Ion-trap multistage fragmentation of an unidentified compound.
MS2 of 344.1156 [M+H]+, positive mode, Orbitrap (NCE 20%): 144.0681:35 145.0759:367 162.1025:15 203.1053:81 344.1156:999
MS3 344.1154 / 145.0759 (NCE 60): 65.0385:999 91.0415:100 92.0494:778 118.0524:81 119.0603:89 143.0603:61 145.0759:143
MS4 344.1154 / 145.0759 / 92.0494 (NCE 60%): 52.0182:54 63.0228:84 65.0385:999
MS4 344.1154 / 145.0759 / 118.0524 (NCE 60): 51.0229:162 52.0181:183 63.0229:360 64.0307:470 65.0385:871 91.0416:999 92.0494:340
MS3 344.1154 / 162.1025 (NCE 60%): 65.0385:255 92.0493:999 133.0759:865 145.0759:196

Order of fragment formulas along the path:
C18H19ClN3O2+, minus C9H10ClNO2 gives C9H9N2+, minus C3H3N gives C6H6N+
C18H19ClN3O2+, minus C9H10ClNO2 gives C9H9N2+, minus C2H3 gives C7H6N2+
C18H19ClN3O2+, minus C9H7ClO2 gives C9H12N3+
Formula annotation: C18H18ClN3O2
Structure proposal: Cc1cc(Cl)ccc1OCC(=O)NCCc1nc2ccccc2[nH]1
